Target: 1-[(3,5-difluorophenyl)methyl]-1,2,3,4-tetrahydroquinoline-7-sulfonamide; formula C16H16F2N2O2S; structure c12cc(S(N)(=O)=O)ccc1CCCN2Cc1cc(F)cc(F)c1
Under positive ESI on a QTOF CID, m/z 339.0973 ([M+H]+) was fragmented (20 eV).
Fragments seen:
Dominant, >30%: m/z 339.099 [C16H17F2N2O2S+], 259.118 [C16H15F2N+], 212.063
Intermediate, 5-30%: m/z 258.110 [C16H14F2N+], 211.055, 132.081 [C9H10N+], 127.036 [C7H5F2+]
Minor, <5%: m/z 196.043 [C9H10NO2S+]
